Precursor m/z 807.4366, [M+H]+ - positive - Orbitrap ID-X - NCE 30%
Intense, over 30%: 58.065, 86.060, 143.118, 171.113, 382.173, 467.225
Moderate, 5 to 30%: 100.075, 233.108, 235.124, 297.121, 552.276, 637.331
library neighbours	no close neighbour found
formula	C42H56F2N8O6
fragments	637.331 C34H43F2N6O4+; 467.225 C26H29F2N4O2+; 382.173 C22H22F2N3O+; 235.124 C13H16FN2O+; 171.113 C8H15N2O2+; 143.118 C7H15N2O+; 86.060 C4H8NO+; 58.065 C3H8N+
class	Amino acids, peptides, and analogues
groups	amide; alcohol; secondary amine; benzene ring; indole; pyrrolidine; aryl fluoride
smiles	CCC(NC(=O)C(C)NC)C(=O)N1CC(O)CC1Cc1c(-c2[nH]c3cc(F)ccc3c2CC2CC(O)CN2C(=O)C(CC)NC(=O)C(C)NC)[nH]c2cc(F)ccc12
name	Birinapant
